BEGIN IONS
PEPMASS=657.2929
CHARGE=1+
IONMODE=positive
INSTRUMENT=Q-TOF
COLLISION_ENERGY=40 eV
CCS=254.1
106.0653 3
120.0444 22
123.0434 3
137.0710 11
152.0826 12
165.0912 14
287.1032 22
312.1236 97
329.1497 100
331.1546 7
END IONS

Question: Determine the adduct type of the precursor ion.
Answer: [2M+H]+
Question: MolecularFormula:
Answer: C18H20N2O4
Question: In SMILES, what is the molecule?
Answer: CCCOc1ccc(OCC(=O)Nc2ccc(C(N)=O)cc2)cc1
